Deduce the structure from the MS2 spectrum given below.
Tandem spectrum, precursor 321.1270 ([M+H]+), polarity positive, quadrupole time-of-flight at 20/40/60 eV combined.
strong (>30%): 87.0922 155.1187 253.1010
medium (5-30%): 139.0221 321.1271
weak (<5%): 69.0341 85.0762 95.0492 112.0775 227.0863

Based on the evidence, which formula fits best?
C16H20N2O3S
Write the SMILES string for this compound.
O=C(CSc1ccc(O)cc1)N1CCN(C(=O)C2CC2)CC1
Identity:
1-(4-cyclopropanecarbonylpiperazin-1-yl)-2-[(4-hydroxyphenyl)sulfanyl]ethan-1-one
